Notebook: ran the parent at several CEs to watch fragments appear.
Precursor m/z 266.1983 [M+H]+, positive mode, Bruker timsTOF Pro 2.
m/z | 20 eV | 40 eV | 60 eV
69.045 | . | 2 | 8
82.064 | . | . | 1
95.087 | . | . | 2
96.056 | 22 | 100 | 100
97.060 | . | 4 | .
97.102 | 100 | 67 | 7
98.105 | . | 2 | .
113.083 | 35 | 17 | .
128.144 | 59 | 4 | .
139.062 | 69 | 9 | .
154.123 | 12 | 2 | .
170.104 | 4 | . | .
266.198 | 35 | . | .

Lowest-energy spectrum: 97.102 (C7H13+) on top. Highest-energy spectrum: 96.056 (C4H6N3+) on top.
FRAGMENTS: 154.123 C9H16NO+, 139.062 C5H7N4O+, 128.144 C8H18N+, 113.083 C4H9N4+, 97.102 C7H13+, 96.056 C4H6N3+
FORMULA: C13H23N5O
SMILES: CN(C(=O)NCc1ncn(C)n1)C1CCCCCC1
NAME: 1-cycloheptyl-1-methyl-3-[(1-methyl-1H-1,2,4-triazol-3-yl)methyl]urea
